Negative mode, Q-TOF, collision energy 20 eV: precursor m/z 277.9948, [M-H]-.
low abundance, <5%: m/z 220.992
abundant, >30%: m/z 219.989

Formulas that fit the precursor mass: C12H9NO3S2 (-1.1 ppm), C9H8ClF2N3OS (-8.6 ppm), C11H6ClN3O4 (-9.3 ppm); 46 CHNOPSFCl formulas within 10 ppm. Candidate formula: C12H9NO3S2. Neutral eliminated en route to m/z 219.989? C2H2O2. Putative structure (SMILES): Cc1nc2c(cc(OCC(=O)O)c3ccsc32)s1.
